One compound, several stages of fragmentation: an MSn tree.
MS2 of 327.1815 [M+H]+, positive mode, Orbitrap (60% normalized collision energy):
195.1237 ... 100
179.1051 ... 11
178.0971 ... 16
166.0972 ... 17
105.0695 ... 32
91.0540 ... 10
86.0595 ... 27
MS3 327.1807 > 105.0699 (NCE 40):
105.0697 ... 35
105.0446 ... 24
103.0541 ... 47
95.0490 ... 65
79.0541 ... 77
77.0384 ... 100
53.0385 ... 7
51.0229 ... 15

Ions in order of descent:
C18H23N4O2+ -(C10H14N4O2)-> C8H9+
Formula	C18H22N4O2
Smiles	O=C(CCc1ccccc1)NCc1nccc(N2CCOCC2)n1
